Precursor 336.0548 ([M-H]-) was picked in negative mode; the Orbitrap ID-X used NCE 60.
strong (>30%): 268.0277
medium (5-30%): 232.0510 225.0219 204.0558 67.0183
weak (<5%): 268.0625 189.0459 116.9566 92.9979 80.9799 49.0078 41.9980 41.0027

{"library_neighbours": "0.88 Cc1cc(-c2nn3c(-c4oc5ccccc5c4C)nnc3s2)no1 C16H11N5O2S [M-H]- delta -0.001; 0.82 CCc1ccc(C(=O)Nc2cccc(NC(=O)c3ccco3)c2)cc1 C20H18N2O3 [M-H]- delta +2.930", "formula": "C18H12ClN3O2", "diagnostic_ions": "41.9980 = cyanate", "name": "N-[3-(1H-benzimidazol-2-yl)-4-chlorophenyl]-2-furamide", "smiles": "O=C(Nc1ccc(Cl)c(-c2nc3ccccc3[nH]2)c1)c1ccco1"}
